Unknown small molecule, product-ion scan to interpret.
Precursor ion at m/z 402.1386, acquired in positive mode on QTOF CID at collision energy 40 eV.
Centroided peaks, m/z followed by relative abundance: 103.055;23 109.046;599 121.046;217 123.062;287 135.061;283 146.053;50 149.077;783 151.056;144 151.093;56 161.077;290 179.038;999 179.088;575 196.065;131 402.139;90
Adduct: [M+H]+. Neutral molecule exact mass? 401.1306. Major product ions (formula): 179.088 C11H12FO+; 161.077 C11H10F+; 151.056 C9H8FO+; 149.077 C10H10F+; 135.061 C9H8F+; 123.062 C8H8F+; 121.046 C8H6F+; 109.046 C7H6F+. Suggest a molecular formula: C21H21ClFN3O2. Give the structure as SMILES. Cn1c(CNC(=O)C2(c3ccc(F)cc3)CCOCC2)nc2cc(Cl)ccc21.
